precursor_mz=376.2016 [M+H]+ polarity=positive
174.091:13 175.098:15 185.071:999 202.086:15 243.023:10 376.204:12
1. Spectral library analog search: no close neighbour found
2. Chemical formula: C23H25N3O2
3. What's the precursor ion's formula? C23H26N3O2+
4. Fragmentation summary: 185.071 C11H9N2O+
5. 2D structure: Cc1ccn(-c2ccc(C(=O)N3CCC(COc4ccccc4)CC3)cc2)n1
6. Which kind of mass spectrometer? Orbitrap ID-X
7. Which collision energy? NCE 30
